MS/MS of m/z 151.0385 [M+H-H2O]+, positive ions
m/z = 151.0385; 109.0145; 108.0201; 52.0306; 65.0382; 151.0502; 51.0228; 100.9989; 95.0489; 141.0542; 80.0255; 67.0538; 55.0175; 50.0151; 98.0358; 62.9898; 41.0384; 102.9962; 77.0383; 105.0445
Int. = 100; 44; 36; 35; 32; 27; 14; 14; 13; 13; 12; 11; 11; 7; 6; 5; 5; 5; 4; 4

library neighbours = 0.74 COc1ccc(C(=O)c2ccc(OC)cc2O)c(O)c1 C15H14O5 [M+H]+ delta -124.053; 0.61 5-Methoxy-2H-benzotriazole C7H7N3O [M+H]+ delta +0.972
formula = C8H8O4
precursor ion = C8H7O3+
fragments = 108.0201 C6H4O2+, 95.0489 C6H7O+, 80.0255 C5H4O+, 67.0538 C5H7+, 65.0382 C5H5+
diagnostic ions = 77.0383 = phenyl
class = Benzenoids > Phenols
groups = aldehyde; phenol; methoxy; benzene ring
smiles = COc1cc(C=O)cc(O)c1O
name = 3,4-Dihydroxy-5-methoxybenzaldehyde
reported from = Pluchea indica
instrument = Orbitrap ID-X, MSn scans merged into one pseudo-MS2
collision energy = merged NCE 20/40/45/60
